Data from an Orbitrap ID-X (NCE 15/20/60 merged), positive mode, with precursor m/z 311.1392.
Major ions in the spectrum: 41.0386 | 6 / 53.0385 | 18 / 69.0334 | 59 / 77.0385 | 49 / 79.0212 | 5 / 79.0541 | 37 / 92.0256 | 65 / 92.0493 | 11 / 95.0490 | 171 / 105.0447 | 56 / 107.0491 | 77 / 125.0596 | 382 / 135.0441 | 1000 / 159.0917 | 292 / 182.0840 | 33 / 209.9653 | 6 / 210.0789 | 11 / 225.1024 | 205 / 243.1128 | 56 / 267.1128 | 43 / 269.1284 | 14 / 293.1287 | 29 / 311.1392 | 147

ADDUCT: [M+H]+
FORMULA: C18H18N2O3
SMILES: COc1cccc(C(=O)N2c3ccccc3NC(=O)CC2C)c1
